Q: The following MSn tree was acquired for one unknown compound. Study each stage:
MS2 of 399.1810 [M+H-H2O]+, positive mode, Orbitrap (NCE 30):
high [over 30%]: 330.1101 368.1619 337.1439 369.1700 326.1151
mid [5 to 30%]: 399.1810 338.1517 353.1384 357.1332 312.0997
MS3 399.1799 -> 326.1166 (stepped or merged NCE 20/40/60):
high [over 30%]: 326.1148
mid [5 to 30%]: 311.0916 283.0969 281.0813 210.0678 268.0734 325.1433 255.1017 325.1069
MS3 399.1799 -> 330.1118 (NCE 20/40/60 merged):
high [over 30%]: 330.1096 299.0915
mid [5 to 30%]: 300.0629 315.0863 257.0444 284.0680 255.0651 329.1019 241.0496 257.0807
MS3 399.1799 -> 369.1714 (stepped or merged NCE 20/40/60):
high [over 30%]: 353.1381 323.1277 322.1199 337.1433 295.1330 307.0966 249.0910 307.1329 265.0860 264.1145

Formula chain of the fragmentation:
C23H27O6+ -(C4H9O)-> C19H18O5+
C23H27O6+ -(C5H9)-> C18H18O6+
C23H27O6+ -(CH2O)-> C22H25O5+
Question: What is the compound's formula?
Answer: C23H28O7
Question: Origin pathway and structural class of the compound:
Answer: Shikimates and Phenylpropanoids > Lignans > Dibenzocyclooctadienes lignans
Question: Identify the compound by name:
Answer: Gomisin O
Question: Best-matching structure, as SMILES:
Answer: COc1cc2c(c(OC)c1OC)-c1c(cc3c(c1OC)OCO3)CC(C)C(C)C2O
Question: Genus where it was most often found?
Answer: Schisandra
